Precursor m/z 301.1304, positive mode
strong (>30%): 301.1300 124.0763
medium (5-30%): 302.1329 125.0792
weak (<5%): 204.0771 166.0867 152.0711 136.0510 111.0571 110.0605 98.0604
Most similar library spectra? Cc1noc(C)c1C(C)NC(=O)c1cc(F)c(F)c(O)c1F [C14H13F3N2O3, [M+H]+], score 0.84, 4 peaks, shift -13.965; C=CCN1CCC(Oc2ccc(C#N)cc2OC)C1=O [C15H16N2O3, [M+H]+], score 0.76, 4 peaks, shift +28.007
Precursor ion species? [M+H]+
Candidate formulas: C8H22ClN6O2P (+0.3 ppm), C15H16N4O3 (+2.9 ppm), C14H21ClN2O3 (-3.2 ppm), C9H18F2N4O5 (-4.7 ppm), C7H21ClN8OS (-5.4 ppm); 37 CHNOPSFCl formulas within 10 ppm
Based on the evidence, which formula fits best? C15H16N4O3
Which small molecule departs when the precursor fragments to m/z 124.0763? C8H7N3O2
Top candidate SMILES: COc1cnccc1-c1noc(CCCc2ncc(C)o2)n1
Instrument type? Bruker timsTOF Pro 2
Which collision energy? 20 eV
CCS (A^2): 177.2
